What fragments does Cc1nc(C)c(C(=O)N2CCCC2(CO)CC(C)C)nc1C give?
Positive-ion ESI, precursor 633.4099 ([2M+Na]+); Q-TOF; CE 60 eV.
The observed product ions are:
[(288.207,0.08) C17H26N3O+|(328.200,1.00) C17H27N3NaO2+]
